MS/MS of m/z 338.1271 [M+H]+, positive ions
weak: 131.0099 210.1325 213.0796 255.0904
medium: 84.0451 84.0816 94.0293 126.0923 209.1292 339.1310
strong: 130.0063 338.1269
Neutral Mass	337.1193
Candidate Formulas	C16H20ClN3O3 (+1.5 ppm), C17H15N5O3 (+6.9 ppm), C8H21F2N5O5S (-9.9 ppm), C20H20NO2P (-9.9 ppm); 61 CHNOPSFCl formulas within 10 ppm
Formula	C16H20ClN3O3
Diagnostic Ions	84.0816 = tetrahydropyridinium (piperidine type)
Groups	amide, lactam, pyridine, piperidine, aryl chloride
Name	5-(2-{4-[(5-chloropyridin-3-yl)oxy]piperidin-1-yl}-2-oxoethyl)pyrrolidin-2-one
Smiles	O=C1CCC(CC(=O)N2CCC(Oc3cncc(Cl)c3)CC2)N1
Instrument	Bruker timsTOF Pro 2
Collision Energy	stepped 20/40/60 eV
Ccs	170.8
